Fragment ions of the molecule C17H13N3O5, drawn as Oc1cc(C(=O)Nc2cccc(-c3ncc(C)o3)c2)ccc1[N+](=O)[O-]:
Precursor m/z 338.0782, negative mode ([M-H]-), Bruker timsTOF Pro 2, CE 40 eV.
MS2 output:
mz = [338.077, 320.067, 308.079, 304.072, 292.073, 282.051, 279.076, 267.076, 263.081, 248.082, 207.056, 173.071, 138.020, 137.012, 121.016, 120.009, 108.022, 107.013, 91.018, 76.019];
intensity = [55, 5, 13, 5, 9, 18, 5, 4, 7, 5, 6, 13, 100, 10, 72, 85, 38, 8, 31, 6];
label = ["C17H12N3O5-", "C17H10N3O4-", "C17H12N2O4-", "C17H10N3O3-", "C16H10N3O3-", "", "C16H11N2O3-", "", "C16H11N2O2-", "", "C13H7N2O-", "C10H9N2O-", "C6H4NO3-", "C6H3NO3-", "", "C6H2NO2-", "", "C6H3O2-", "C6H3O-", "C5H2N-"]
CCS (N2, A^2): 189.9
